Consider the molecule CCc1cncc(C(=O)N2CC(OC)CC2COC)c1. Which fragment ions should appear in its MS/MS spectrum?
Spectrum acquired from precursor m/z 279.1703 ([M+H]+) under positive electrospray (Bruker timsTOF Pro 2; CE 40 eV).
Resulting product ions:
Intense (over 30%) | 106.0660	134.0609
Moderate (5 to 30%) | 136.0764	79.0555	77.0401	108.0815	247.1446	93.0581
Faint (up to 5%) | 78.0349	80.0511	120.0816
CCS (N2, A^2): 169.7
